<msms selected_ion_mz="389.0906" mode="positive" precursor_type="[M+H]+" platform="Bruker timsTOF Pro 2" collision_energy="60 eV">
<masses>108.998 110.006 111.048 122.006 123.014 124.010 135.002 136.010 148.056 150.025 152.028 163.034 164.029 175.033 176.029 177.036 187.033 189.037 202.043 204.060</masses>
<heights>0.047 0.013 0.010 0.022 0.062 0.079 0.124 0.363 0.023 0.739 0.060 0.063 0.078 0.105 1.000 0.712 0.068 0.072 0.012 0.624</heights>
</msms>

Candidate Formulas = C18H17FN4OS2 (+1.4 ppm), C15H21ClF3O4P (+3.9 ppm), C13H23F2N2O3PS2 (-5.8 ppm), C14H23ClF2N2O2S2 (-6.3 ppm); 190 CHNOPSFCl formulas within 10 ppm
Formula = C18H17FN4OS2
Fragments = 189.037 C11H9OS+, 177.036 C10H9OS+
Smiles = CSc1ccc(NC(=O)C2CCCN2c2ncnc3sccc23)cc1F
